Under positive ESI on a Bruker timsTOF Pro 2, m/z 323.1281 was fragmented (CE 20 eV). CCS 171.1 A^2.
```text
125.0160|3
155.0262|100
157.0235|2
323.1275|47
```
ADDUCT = [M+H]+
NEUTRAL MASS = 322.1197
FORMULA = C15H19ClN4O2
FRAGMENTS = 155.0262 C8H8ClO+
GROUPS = alcohol, methoxy, tertiary amine, benzene ring, pyrrolidine, aryl chloride
SMILES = COc1cc(Cl)ccc1CN1CCC(O)(Cn2ccnn2)C1
NAME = 1-[(4-chloro-2-methoxyphenyl)methyl]-3-[(1H-1,2,3-triazol-1-yl)methyl]pyrrolidin-3-ol
